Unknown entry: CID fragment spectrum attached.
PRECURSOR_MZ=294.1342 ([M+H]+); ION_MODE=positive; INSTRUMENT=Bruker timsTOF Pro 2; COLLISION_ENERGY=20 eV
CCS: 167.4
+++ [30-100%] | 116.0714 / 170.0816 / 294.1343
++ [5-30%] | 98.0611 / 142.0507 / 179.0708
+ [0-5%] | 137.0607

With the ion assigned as [M+H]+, the free molecule has mass 294.1342 - 1.0073 = 293.1269.
Of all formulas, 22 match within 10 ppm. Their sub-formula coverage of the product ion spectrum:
C8H19N7O3S -0.3 ppm, 100%
C15H19NO5 +2.0 ppm, 100%
C9H20N5O4P +5.6 ppm, 100%
C13H16FN5O2 -6.4 ppm, 100%
C8H16FN7O4 +7.3 ppm, 100%
Result: C15H19NO5 (+2.0 ppm, RDBE 7). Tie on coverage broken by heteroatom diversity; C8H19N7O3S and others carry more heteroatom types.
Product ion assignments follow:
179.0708 C10H11O3+, loss of C5H9NO2
170.0816 C8H12NO3+, loss of C7H8O2
142.0507 C6H8NO3+, loss of C9H12O2
116.0714 C5H10NO2+, loss of C10H10O3
98.0611 C5H8NO+, loss of C10H12O4
Putative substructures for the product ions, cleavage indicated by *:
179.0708 *C(=O)CCOc1ccccc1OC
170.0816 *CCC(=O)N1CCC(C(=O)O)C1
142.0507 *C(=O)N1CCC(C(=O)O)C1
116.0714 *N1CCC(C(=O)O)C1
Structure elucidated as COc1ccccc1OCCC(=O)N1CCC(C(=O)O)C1; its formula is C15H19NO5.
